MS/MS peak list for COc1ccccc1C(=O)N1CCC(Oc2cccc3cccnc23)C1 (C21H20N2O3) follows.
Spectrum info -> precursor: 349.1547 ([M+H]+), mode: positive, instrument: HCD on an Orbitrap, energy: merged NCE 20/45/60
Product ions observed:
(77.0387,4),
(79.0542,3),
(95.0492,6),
(135.0441,100),
(146.0601,4),
(198.0917,5),
(204.1017,2),
(349.1541,86)
